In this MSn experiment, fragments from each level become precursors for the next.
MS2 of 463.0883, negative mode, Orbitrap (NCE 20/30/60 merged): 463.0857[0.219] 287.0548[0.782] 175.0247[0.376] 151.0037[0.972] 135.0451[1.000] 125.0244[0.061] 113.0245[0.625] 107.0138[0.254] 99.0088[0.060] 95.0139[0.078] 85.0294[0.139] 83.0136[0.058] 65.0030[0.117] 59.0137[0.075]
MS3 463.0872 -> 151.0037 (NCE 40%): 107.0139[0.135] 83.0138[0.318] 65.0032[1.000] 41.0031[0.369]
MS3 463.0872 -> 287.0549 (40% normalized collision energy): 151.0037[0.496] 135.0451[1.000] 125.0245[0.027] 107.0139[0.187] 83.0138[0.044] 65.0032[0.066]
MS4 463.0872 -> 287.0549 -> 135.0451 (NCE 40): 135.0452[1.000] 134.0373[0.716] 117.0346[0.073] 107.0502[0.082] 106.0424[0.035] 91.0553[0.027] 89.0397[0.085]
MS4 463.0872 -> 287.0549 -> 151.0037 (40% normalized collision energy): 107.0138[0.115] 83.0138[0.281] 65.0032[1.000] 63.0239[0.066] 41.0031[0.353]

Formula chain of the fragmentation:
C21H19O12- -(C14H16O8)-> C7H3O4-
C21H19O12- -(C6H8O6)-> C15H11O6- -(C7H4O4)-> C8H7O2-
C21H19O12- -(C6H8O6)-> C15H11O6- -(C8H8O2)-> C7H3O4-
{"adduct": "[M-H]-", "formula": "C21H20O12", "np_class": "Shikimates and Phenylpropanoids > Flavonoids > Flavanones", "smiles": "O=C1CC(c2ccc(O)c(O)c2)Oc2cc(OC3OC(C(=O)O)C(O)C(O)C3O)cc(O)c21", "name": "Eriodictyol 7-O-glucuronide"}
